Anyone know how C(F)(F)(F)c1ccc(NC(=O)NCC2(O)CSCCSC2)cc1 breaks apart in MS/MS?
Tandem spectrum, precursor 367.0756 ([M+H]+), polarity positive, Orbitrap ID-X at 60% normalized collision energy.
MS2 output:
mz,intensity,formula
56.0492,11,C3H6N+
61.0104,22,C2H5S+
70.0648,97,C4H8N+
73.0103,3,C3H5S+
84.0025,6,C4H4S+
85.0103,36,C4H5S+
87.0259,3,C4H7S+
99.0259,54,C5H7S+
102.0368,5,C4H8NS+
102.9666,5,C3H3S2+
104.9823,18,C3H5S2+
111.0259,20,C6H7S+
112.0337,3,C6H8S+
116.9823,43,C4H5S2+
145.0137,100,C6H9S2+
162.0523,3,C7H7F3N+
